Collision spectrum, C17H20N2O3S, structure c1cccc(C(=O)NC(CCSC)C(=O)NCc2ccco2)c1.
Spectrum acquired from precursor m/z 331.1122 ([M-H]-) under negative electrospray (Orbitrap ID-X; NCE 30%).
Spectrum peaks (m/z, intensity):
strong (>30%): 46.9955 [CH3S-] 96.0446 [C5H6NO-] 160.0754 [C10H10NO-] 283.1072 [C16H15N2O3-]
medium (5-30%): 120.0444 [C7H6NO-] 203.0812 [C11H11N2O2-]
